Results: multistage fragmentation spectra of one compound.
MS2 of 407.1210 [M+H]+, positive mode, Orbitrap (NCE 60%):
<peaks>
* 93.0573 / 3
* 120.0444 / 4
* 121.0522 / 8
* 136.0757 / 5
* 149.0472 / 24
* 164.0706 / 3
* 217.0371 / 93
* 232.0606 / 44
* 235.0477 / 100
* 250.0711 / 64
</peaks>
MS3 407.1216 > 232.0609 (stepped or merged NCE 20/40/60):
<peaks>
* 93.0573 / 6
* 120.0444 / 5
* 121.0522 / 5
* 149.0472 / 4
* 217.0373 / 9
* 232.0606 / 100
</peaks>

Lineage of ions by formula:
C20H18F3N2O4+ -(C8H8F3N)-> C12H10NO4+
1. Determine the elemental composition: C20H17F3N2O4
2. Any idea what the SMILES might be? c1cc(N(C)C(=O)c2c(O)c3c(OC)cccc3n(C)c2=O)ccc1C(F)(F)F
3. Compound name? Tasquinimod
